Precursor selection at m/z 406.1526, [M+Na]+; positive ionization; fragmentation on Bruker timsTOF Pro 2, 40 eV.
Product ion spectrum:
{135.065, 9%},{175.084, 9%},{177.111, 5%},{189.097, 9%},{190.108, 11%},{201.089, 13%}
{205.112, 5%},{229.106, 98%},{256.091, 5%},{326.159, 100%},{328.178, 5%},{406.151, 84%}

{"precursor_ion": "C16H25N5NaO4S+", "fragments": "328.178 C15H23N5NaO2+; 326.159 C15H21N5NaO2+; 229.106 C10H14N4NaO+; 175.084 C8H12N2NaO+", "formula": "C16H25N5O4S", "smiles": "Cn1nccc1N1CCCC(N(CC(=O)N2CCCC2)S(C)(=O)=O)C1=O"}
